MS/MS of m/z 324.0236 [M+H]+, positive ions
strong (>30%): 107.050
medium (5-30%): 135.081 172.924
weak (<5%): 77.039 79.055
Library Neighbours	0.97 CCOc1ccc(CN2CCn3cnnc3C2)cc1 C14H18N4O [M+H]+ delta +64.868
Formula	C14H14BrNO3
Fragments	172.924 C5H2BrO2+, 135.081 C9H11O+, 107.050 C7H7O+, 77.039 C6H5+
Smiles	CC(Cc1ccc(O)cc1)NC(=O)c1coc(Br)c1
Instrument	Bruker timsTOF Pro 2
Collision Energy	40 eV
Ccs	164.0
